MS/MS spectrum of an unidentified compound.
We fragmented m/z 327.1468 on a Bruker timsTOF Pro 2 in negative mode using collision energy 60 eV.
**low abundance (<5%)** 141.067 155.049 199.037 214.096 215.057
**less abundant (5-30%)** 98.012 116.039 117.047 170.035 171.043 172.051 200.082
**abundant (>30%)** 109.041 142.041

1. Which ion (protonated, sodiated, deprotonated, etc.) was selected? [M-H]-
2. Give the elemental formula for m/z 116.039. C7H4N2-
3. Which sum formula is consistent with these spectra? C17H20N4O3
4. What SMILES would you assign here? CC(C)C(NC(=O)c1cccc(-c2noc(C3CC3)n2)c1)C(N)=O
